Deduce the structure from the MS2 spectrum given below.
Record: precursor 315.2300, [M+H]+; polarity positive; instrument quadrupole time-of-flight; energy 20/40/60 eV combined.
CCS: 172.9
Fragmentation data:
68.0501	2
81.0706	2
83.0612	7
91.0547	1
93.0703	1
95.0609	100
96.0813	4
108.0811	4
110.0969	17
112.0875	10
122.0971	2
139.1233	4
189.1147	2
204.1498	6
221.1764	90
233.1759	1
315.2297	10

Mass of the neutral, [M+H]+ basis: 315.2300 - 1.0073 = 314.2227 Da
Searched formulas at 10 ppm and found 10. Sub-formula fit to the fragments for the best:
C14H27FN6O -1.0 ppm, 97%
C17H26N6 +2.6 ppm, 100%
C16H30N2O4 +6.9 ppm, 92%
C14H30N6S -8.1 ppm, 96%
Tied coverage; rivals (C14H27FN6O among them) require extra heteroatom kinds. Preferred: C17H26N6, +2.6 ppm, RDBE 8.
Interpreting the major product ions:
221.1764 C12H21N4+, loss of C5H6N2
112.0875 C5H10N3+, loss of C12H17N3
110.0969 C7H12N+, loss of C10H15N5
95.0609 C5H7N2+, loss of C12H20N4
83.0612 C4H7N2+, loss of C13H20N4
Substructure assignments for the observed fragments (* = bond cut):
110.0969 *C1CC12CCNCC2
The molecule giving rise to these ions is Cc1n[nH]cc1CN(Cc1nccn1C)C1CC12CCNCC2 (C17H26N6).
